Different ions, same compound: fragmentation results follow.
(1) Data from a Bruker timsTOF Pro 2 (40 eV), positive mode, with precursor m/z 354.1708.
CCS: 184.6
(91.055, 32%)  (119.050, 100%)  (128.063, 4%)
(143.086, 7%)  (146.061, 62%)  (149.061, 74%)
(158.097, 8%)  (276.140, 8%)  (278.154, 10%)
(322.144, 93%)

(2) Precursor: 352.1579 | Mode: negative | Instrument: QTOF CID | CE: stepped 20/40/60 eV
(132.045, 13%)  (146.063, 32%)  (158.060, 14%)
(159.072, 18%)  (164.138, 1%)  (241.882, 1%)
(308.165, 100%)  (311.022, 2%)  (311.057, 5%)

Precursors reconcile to 353.1635 from 354.1708 as [M+H]+, 353.1652 from 352.1579 as [M-H]-.
FORMULA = C21H23NO4
FRAGMENTS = from the [M-H]- precursor, 159.072 C10H9NO-; 146.063 C9H8NO-; 132.045 C8H6NO-
SMILES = c1cccc(C2(C(=O)O)CCN(C(=O)c3ccccc3COC)CC2)c1
NAME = 1-[2-(methoxymethyl)benzoyl]-4-phenylpiperidine-4-carboxylic acid
